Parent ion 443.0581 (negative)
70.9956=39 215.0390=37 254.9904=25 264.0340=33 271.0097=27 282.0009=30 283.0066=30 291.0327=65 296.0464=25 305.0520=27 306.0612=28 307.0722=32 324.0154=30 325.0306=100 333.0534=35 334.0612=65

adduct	[M-H]-
formula	C20H17ClN4O4S
smiles	C(=O)(CC1N=C(c2ccc(Cl)cc2)c2c(sc(C(=O)O)c2C)-n2c(C)nnc21)OC
name	PROTAC BET-binding moiety 2
instrument	Orbitrap ID-X
collision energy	60% (normalized)
